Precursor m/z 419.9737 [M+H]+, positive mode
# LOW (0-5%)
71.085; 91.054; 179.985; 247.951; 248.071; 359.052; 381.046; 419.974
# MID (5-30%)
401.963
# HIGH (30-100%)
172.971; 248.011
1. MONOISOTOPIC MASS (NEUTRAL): 418.9672
2. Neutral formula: C17H11BrClN3O3
3. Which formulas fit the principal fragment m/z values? 401.963 C17H10BrClN3O2+; 248.011 C12H7ClNO3+; 172.971 C5H6BrN2+
4. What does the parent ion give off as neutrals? H2O (water) to 401.963
5. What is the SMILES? O=C(Nc1ccc(Cl)cc1C(=O)Nc1ccc(Br)cn1)c1ccco1
6. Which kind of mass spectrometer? Orbitrap ID-X
7. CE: 15% (normalized)
